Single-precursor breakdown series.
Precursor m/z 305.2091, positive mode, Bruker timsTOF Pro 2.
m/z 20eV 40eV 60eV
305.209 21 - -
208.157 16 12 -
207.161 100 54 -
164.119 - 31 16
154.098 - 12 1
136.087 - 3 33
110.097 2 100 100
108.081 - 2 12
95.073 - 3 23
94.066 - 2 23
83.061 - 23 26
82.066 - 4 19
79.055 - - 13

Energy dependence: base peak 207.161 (C11H19N4+) at low CE -> 110.097 (C7H12N+) at high CE.
Precursor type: [M+H]+. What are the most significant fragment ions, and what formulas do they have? 207.161 C11H19N4+, 164.119 C9H14N3+, 154.098 C7H12N3O+, 136.087 C7H10N3+, 110.097 C7H12N+, 108.081 C7H10N+, 95.073 C6H9N+, 94.066 C6H8N+. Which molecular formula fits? C15H24N6O. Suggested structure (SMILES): CCc1noc(CN2CCCC(Cn3nc(C)nc3C)C2)n1.
